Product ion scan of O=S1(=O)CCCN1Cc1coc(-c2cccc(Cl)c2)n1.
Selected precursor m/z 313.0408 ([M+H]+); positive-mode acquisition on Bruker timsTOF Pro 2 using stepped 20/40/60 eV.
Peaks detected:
abundant:
137.016 192.022 [C10H7ClNO+] 102.047
less abundant:
101.039 164.027 [C9H7ClN+] 313.041 [C13H14ClN2O3S+]
low abundance:
75.023 [C6H3+] 129.057 [C9H7N+]
Collision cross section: 166.1
